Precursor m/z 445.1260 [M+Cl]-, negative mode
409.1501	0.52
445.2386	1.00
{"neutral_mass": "410.1566", "formula": "C19H21F3N4O3", "smiles": "c1(C(=O)Nc2ccn(CC(=O)N3CCOCC3)n2)ccccc1CCC(F)(F)F", "instrument": "Orbitrap ID-X", "collision_energy": "NCE 20"}
